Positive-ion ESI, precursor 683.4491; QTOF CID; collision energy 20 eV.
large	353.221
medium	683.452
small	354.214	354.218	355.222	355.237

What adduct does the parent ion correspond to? [2M+Na]+
Formula: C20H30N2O2
Q: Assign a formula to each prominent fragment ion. 353.221 C20H30N2NaO2+
